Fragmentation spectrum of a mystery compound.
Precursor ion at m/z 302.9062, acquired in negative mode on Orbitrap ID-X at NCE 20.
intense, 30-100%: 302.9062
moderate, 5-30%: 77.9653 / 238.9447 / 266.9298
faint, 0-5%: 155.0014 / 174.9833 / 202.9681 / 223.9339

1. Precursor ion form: [M-H]-
2. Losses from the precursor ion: ClH (hydrogen chloride) to 266.9298
3. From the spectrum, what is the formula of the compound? C6H6Cl2N2O4S2
4. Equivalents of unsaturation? 4
5. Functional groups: sulfonamide; benzene ring; aryl chloride
6. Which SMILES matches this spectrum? NS(=O)(=O)c1cc(Cl)c(Cl)c(S(N)(=O)=O)c1
7. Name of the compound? dichlorphenamide
